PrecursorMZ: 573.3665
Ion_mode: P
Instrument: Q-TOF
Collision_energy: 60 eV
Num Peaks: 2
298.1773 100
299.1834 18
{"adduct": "[2M+Na]+", "formula": "C17H25NO2", "fragments": "298.1773 C17H25NNaO2+"}
